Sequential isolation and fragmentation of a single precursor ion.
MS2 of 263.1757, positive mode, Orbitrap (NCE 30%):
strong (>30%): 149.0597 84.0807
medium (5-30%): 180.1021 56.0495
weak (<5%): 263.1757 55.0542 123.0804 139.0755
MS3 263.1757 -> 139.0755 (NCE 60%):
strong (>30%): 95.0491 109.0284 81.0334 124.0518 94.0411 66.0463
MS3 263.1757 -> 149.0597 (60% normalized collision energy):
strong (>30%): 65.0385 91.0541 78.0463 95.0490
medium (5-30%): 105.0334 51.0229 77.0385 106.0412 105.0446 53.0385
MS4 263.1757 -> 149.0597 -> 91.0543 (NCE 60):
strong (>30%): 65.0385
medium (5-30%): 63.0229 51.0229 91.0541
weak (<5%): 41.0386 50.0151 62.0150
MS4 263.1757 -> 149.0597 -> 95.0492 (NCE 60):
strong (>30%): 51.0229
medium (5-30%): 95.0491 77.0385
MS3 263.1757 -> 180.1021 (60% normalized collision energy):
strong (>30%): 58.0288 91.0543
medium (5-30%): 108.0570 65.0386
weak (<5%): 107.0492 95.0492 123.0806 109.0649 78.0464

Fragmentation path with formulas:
C15H23N2O2+ -(C6H14N2)-> C9H9O2+ -(C2H2O2)-> C7H7+
C15H23N2O2+ -(C6H14N2)-> C9H9O2+ -(C3H2O)-> C6H7O+
C15H23N2O2+ -(C5H9N)-> C10H14NO2+
Adduct	[M+H]+
Formula	C15H22N2O2
Smiles	COc1cc(C(=O)N(C)C2CCNCC2)ccc1C
